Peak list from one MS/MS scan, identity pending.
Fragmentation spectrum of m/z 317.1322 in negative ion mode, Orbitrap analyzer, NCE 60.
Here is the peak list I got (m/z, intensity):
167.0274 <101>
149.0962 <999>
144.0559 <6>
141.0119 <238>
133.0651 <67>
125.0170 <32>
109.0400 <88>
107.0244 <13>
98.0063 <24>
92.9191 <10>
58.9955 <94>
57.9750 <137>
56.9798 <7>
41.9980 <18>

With [M-H]- as the ion type, we get M = 317.1322 + 1.0073 = 318.1395.
24 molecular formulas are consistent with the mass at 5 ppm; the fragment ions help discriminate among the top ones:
C17H22N2O2S -2.3 ppm, 99%
C10H19FN8OS +2.6 ppm, 99%
C8H24FN6O2PS -2.6 ppm, 73%
Tie-break: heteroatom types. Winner C17H22N2O2S (-2.3 ppm, RDBE 8); runner-up C10H19FN8OS needs more element kinds.
What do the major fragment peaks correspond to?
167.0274 C7H7N2OS-, loss of C10H14O
149.0962 C10H13O-, loss of C7H8N2OS
141.0119 C5H5N2OS-, loss of C12H16O
133.0651 C9H9O-, loss of C8H12N2OS
125.0170 C5H5N2S-, loss of C12H16O2
109.0400 C5H5N2O-, loss of C12H16OS
58.9955 C2H3S-, loss of C15H18N2O2
Pretty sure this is Cc1cc(=O)nc(SCCOc2ccc(C(C)(C)C)cc2)[nH]1 - formula checks out as C17H22N2O2S.
